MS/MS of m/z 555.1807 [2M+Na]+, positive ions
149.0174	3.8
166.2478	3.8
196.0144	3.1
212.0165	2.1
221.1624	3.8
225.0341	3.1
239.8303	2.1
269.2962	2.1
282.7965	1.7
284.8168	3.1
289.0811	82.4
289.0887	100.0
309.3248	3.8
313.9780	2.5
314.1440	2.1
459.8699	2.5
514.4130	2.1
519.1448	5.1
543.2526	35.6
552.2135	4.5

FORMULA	C10H14N6OS
INSTRUMENT	Bruker timsTOF Pro 2
COLLISION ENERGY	20 eV
CCS	218.2
